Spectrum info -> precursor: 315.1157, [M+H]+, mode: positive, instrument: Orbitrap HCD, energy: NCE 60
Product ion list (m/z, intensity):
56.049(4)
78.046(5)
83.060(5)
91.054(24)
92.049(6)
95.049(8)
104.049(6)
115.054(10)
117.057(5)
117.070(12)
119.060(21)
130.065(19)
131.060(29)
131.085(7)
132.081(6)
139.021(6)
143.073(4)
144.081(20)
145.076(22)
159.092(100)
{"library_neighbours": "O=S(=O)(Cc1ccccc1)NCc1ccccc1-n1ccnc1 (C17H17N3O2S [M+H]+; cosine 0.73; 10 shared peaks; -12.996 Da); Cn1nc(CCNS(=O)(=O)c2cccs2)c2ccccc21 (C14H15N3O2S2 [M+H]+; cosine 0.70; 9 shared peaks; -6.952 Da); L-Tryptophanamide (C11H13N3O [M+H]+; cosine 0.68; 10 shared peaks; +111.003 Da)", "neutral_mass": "314.1089", "candidate_formulas": "C17H18N2O2S (-1.5 ppm), C25H14 (-3.6 ppm), C13H21ClF2O4 (-3.9 ppm); 25 CHNOPSFCl formulas within 5 ppm", "formula": "C17H18N2O2S", "precursor_ion": "C17H19N2O2S+", "smiles": "Cc1ccc(S(=O)(=O)NN=C(c2ccccc2)C2CC2)cc1"}
